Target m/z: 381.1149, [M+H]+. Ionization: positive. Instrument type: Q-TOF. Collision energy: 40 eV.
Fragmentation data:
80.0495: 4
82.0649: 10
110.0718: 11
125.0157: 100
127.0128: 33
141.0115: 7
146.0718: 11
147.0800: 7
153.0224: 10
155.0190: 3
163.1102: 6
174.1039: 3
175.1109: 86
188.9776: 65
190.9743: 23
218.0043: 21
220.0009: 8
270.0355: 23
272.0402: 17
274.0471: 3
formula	C17H21ClN4O2S
smiles	Cc1cccc(Cl)c1S(=O)(=O)N1CCC(n2ncc3c2CNC3)CC1
